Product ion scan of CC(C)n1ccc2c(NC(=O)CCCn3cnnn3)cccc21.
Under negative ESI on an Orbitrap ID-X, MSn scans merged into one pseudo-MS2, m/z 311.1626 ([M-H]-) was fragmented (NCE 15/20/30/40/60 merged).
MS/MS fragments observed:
130.054,100 C8H6N2-
69.020,98 CHN4-
109.040,33
173.108,31 C11H13N2-
283.156,14
311.163,14 C16H19N6O-
81.046,6
41.014,6
42.009,4
